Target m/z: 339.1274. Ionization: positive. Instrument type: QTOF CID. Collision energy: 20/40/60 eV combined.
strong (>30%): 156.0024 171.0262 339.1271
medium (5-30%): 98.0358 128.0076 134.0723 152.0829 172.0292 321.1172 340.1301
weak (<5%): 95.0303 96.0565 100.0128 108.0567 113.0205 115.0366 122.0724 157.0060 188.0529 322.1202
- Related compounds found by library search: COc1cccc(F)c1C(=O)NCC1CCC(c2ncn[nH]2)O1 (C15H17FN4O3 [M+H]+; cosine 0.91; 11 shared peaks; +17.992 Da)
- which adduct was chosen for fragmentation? [M+H]+
- Which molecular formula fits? C15H16F2N4O3
- Groups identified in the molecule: amide, methoxy, benzene ring, aryl fluoride
- Output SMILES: COc1c(F)ccc(F)c1C(=O)NCC1CCC(c2ncn[nH]2)O1
